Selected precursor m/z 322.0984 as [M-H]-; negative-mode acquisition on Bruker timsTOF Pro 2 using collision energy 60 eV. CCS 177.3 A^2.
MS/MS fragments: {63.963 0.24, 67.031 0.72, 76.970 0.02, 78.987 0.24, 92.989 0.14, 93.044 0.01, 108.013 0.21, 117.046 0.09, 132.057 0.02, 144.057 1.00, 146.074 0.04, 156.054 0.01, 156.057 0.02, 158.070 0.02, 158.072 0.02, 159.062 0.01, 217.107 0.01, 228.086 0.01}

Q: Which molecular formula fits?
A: C13H17N5O3S
Q: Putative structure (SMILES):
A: CN(CC(=O)NCc1ccnc(-n2cccn2)c1)S(C)(=O)=O
